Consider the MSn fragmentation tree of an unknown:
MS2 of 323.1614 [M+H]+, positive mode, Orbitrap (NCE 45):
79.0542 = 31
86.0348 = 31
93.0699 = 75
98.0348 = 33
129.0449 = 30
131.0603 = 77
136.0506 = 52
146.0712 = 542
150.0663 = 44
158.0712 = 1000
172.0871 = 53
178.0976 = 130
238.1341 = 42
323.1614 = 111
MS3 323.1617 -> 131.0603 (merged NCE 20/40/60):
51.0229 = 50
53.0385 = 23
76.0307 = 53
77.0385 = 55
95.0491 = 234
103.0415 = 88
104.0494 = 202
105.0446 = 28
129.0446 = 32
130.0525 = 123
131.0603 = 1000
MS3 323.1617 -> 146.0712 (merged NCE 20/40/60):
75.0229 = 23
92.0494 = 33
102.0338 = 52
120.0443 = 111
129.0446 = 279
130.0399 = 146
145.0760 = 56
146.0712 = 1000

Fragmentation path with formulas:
C17H19N6O+ -(C9H12N4O)-> C8H7N2+
C17H19N6O+ -(C9H11N3O)-> C8H8N3+
formula: C17H18N6O
name: 3-[3-cyclopropyl-1-(quinazolin-4-yl)pyrrolidin-2-yl]-4,5-dihydro-1H-1,2,4-triazol-5-one
smiles: O=c1[nH]nc(C2C(C3CC3)CCN2c2ncnc3ccccc23)[nH]1
